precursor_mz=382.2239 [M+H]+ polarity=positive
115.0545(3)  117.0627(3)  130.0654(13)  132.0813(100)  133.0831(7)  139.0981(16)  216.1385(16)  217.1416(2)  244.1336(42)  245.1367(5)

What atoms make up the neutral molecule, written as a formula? C21H27N5O2
Enter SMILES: Cc1nnc(NC(=O)C2Cc3ccccc3CN2C(=O)CC(C)C)n1C1CC1
Instrument: Bruker timsTOF Pro 2
Which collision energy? stepped 20/40/60 eV
Collision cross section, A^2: 193.9
